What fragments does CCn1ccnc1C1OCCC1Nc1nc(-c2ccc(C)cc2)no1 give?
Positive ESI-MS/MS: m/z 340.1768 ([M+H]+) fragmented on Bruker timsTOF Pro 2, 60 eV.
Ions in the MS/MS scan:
[
	81.046 : 29 "C4H5N2+"
	91.055 : 100 "C7H7+"
	107.061 : 29 "C6H7N2+"
	108.062 : 27
	109.077 : 33 "C6H9N2+"
	119.061 : 42 "C7H7N2+"
	131.062 : 25 "C8H7N2+"
	134.075 : 26
	135.092 : 24 "C8H11N2+"
	160.052 : 29 "C8H6N3O+"
	162.067 : 44 "C8H8N3O+"
	190.098 : 22 "C10H12N3O+"
]
Collision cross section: 182.7
